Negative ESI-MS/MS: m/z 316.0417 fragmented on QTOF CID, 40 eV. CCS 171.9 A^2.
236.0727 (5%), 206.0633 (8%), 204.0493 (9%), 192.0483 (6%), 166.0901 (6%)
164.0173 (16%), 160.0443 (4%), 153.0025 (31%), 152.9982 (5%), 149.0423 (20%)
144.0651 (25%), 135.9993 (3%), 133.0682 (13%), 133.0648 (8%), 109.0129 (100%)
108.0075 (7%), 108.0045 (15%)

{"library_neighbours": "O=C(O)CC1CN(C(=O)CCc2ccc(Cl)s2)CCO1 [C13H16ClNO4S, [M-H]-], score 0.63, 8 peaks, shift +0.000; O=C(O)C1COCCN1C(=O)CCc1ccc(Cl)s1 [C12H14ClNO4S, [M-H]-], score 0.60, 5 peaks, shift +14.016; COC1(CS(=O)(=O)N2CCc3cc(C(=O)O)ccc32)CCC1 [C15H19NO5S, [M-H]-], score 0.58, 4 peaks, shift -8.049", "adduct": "[M-H]-", "neutral_mass": "317.0489", "formula": "C13H16ClNO4S", "smiles": "CC(C(=O)N1CCOC(CC(=O)O)C1)c1ccc(Cl)s1"}
